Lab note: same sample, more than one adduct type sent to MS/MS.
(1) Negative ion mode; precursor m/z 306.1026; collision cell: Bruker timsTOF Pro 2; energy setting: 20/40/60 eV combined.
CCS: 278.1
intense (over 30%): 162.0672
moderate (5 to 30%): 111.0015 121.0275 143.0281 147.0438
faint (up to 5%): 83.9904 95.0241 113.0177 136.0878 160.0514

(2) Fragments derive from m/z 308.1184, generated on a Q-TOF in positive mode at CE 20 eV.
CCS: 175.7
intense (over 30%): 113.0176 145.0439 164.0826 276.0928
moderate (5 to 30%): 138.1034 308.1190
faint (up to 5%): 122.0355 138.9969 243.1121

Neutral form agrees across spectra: 307.1099 from 306.1026 as [M-H]-, 307.1111 from 308.1184 as [M+H]+.
Formula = C13H17N5O2S
Fragments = from the [M+H]+ precursor, 276.0928 C12H14N5OS+, 164.0826 C8H10N3O+, 145.0439 C5H9N2OS+, 138.1034 C7H12N3+, 113.0176 C4H5N2S+
Name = 3-[4-(methoxymethyl)-1,3-thiazol-2-yl]-1-[3-(2-methylcyclopropyl)-1H-pyrazol-5-yl]urea
Smiles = COCc1csc(NC(=O)Nc2cc(C3CC3C)n[nH]2)n1
